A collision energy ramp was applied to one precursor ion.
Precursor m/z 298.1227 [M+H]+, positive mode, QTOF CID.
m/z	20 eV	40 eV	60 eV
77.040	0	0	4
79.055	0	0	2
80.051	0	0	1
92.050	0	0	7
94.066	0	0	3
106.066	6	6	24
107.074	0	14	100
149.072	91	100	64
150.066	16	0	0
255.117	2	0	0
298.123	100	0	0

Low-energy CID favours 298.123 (C13H20N3O3S+), whereas high-energy CID favours 107.074 (C7H9N+).
formula: C13H19N3O3S
name: 3-(1,1-dioxo-1lambda6-thiolan-3-yl)-3-methyl-1-[(6-methylpyridin-3-yl)methyl]urea
smiles: C1C(N(C)C(=O)NCc2ccc(C)nc2)CCS1(=O)=O
